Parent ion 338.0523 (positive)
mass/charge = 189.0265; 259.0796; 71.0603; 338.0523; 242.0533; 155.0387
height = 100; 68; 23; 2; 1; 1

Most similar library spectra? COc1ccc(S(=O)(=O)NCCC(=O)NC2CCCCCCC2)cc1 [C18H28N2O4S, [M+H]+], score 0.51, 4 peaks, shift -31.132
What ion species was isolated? [M+H]+
Elemental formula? C8H15N7O2S3
What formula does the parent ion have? C8H16N7O2S3+
Annotate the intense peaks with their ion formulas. 259.0796 C8H15N6S2+; 189.0265 C5H9N4S2+; 71.0603 C3H7N2+
Neutral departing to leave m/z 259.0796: HNO2S
RDBE: 5
Based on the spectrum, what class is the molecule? Azoles / Thiazoles
Output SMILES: NC(N)=Nc1nc(CSCCC(N)=NS(N)(=O)=O)cs1
What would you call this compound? famotidine
Instrument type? Orbitrap ID-X
Which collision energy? 15% (normalized)
